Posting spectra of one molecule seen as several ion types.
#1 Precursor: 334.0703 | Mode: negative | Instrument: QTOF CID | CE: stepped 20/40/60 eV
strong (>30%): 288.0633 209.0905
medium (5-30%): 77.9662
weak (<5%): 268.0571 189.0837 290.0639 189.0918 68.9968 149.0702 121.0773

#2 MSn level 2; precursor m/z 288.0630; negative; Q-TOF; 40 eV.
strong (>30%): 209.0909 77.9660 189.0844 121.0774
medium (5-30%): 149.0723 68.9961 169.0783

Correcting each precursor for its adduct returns 289.0721 from 334.0703 as [M+HCOO]-, 289.0703 from 288.0630 as [M-H]-.
1. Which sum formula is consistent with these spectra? C8H14F3N3O3S
2. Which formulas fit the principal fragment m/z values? from the [M-H]- precursor, 209.0909 C8H12F3N2O-; 189.0844 C8H11F2N2O-; 121.0774 C7H9N2-; 77.9660 NO2S-; 68.9961 CF3-
3. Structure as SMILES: NS(=O)(=O)N1CCC(C(=O)NCC(F)(F)F)CC1
4. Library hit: 1-sulfamoyl-N-(2,2,2-trifluoroethyl)piperidine-4-carboxamide
